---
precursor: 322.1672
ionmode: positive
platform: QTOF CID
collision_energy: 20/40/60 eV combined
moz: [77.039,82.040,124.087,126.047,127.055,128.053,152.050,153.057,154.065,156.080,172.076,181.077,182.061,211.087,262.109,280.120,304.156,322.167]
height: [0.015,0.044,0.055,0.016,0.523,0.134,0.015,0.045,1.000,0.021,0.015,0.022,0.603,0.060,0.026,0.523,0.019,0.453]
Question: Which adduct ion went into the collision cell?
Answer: [M+H]+
Question: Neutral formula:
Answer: C18H19N5O
Question: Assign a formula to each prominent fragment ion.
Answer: 280.120 C15H14N5O+; 211.087 C13H11N2O+; 182.061 C12H8NO+; 154.065 C11H8N+; 124.087 C6H10N3+
Question: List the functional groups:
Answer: amide, benzene ring, pyridine
Question: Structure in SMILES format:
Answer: c1ccc(-c2cncc(C(=O)NCc3ncnn3C(C)C)c2)cc1
